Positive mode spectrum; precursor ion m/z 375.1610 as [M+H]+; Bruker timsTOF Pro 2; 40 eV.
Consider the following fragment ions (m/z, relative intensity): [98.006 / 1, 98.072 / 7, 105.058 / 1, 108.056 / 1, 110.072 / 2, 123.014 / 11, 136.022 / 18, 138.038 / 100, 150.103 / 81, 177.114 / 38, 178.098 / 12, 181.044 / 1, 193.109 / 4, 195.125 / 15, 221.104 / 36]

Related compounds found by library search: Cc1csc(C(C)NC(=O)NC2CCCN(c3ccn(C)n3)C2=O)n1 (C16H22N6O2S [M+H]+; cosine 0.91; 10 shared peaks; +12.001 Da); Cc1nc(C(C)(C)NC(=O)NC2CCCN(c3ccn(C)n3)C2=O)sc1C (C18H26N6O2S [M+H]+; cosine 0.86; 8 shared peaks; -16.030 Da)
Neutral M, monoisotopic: 374.1525
Which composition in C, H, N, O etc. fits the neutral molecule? C17H22N6O2S
Structure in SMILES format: Cn1ccc(N2CCCC(NC(=O)NC(c3nccs3)C3CC3)C2=O)n1
